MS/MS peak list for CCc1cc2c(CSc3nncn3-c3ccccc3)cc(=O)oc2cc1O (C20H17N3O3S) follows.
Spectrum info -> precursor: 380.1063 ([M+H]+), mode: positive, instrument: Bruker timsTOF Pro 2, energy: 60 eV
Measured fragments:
mass=77.0376;height=24  mass=91.0541;height=44
mass=146.0715;height=69  mass=150.0143;height=26
mass=175.0747;height=29  mass=176.0277;height=99
mass=178.0078;height=89  mass=206.0035;height=100
